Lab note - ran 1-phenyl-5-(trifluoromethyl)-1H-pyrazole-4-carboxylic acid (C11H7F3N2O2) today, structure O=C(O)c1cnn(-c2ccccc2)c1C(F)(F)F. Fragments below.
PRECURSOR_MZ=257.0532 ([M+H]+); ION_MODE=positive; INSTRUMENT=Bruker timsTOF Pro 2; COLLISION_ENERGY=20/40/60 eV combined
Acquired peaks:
mz & RelativeIntensity \\
77.039 & 124 \\
114.034 & 33 \\
116.050 & 28 \\
117.057 & 30 \\
126.034 & 24 \\
141.009 & 21 \\
143.061 & 20 \\
163.011 & 36 \\
172.037 & 24 \\
173.051 & 82 \\
193.058 & 84 \\
196.038 & 23 \\
213.064 & 71 \\
217.042 & 73 \\
257.054 & 1000 \\
